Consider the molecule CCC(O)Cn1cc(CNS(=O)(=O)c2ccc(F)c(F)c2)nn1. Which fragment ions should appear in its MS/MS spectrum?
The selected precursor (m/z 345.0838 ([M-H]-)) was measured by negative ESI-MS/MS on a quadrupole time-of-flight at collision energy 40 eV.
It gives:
strong (>30%): 191.994 [C6H4F2NO2S-] 113.020
medium (5-30%): 176.984 [C6H3F2O2S-] 128.031 203.075 243.022
weak (<5%): 206.007
